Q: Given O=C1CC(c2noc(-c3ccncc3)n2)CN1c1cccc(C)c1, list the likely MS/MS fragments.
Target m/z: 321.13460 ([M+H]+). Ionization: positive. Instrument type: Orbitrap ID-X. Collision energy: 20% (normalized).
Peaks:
106.02861 11
123.05515 2
148.05041 19 C7H6N3O+
174.09134 6 C11H12NO+
279.12448 13 C16H15N4O+
293.14044 2 C17H17N4O+
321.13477 100 C18H17N4O2+
